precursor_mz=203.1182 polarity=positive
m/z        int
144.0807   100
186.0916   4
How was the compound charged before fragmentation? [M+H]+
Formulas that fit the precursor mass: C12H14N2O (+1.5 ppm), C9H15FN2O2 (-4.1 ppm)
Q: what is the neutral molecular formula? C12H14N2O
How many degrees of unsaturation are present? 7
NP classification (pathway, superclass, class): Alkaloids; Tryptophan alkaloids
Connectivity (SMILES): CC(=O)NCCc1c[nH]c2ccccc12
Structure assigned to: N-Acetyltryptamine
Organisms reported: Streptomyces xanthophaeus, Streptomyces djakartensis
MS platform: Orbitrap ID-X
CE: NCE 20%
